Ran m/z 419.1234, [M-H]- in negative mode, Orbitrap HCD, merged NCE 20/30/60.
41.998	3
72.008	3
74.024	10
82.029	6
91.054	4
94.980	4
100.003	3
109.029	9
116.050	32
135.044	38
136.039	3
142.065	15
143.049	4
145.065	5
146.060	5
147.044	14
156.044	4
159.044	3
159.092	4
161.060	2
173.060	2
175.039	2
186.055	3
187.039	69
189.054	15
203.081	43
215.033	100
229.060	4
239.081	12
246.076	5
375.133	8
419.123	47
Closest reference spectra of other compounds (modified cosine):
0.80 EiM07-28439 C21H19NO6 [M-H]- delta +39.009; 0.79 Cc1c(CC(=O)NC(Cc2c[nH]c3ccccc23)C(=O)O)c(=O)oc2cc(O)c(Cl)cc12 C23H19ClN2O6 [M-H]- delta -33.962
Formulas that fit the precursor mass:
C11H20F4N8O3S (-2.0 ppm), C23H20N2O6 (-3.5 ppm), C16H20ClF3N6O2 (+4.4 ppm); 107 CHNOPSFCl formulas within 5 ppm
Formula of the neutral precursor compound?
C23H20N2O6
Substructure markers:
74.024 = glycinate
State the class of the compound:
Carboxylic acids and derivatives
Identity:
EiM07-20340
Structure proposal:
Cc1c(CC(=O)NC(Cc2c[nH]c3ccccc23)C(=O)O)c(=O)oc2cc(O)ccc12
